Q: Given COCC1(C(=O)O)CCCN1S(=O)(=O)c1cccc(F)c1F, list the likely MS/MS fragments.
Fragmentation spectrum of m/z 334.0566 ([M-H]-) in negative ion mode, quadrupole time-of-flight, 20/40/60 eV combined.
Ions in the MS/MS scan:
strong (>30%): 113.0212 176.9824
medium (5-30%): 93.0148 112.0136 238.0345 258.0400 334.0579
weak (<5%): 73.0087 126.0119 174.0720 175.9744 286.0555
Ion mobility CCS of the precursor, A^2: 164.7
